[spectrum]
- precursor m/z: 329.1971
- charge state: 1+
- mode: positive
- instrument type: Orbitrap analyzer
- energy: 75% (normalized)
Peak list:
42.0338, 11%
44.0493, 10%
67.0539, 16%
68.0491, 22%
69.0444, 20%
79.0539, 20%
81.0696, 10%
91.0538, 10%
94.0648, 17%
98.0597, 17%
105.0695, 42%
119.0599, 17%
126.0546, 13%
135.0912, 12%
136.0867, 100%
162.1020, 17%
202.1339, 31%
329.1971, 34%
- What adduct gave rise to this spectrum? [M+H]+
- Identify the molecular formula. C18H24N4O2
- Compound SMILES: C1OC2(CC3CCC(C2)N3c2ccnc(C3CC3)n2)CN(C)C1=O
